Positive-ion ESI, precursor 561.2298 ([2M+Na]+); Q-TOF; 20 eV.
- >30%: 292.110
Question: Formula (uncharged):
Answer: C12H19N3O2S
